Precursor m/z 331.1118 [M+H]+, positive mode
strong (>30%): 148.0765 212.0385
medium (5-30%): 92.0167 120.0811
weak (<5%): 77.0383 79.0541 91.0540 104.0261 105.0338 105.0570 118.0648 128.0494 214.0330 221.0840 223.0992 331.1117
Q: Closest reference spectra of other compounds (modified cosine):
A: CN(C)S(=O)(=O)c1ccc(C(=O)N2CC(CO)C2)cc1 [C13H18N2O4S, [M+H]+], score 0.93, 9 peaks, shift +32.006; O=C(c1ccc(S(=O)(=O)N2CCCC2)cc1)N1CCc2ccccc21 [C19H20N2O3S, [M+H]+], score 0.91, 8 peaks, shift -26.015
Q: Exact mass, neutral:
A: 330.1038
Q: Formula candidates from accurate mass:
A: C17H18N2O3S (+2.2 ppm), C14H17ClF2N4O (-4.2 ppm), C10H15FN8O2S (+6.8 ppm); 74 CHNOPSFCl formulas within 10 ppm
Q: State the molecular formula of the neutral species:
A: C17H18N2O3S
Q: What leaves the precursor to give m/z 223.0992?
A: C2H6NO2S
Q: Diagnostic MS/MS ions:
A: 105.0338 = benzoyl
Q: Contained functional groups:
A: amide, sulfonamide, benzene ring
Q: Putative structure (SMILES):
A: CN(C)S(=O)(=O)c1ccc(C(=O)N2CCc3ccccc32)cc1
Q: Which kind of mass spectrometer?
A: Bruker timsTOF Pro 2
Q: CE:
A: 40 eV
Q: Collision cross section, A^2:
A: 181.1
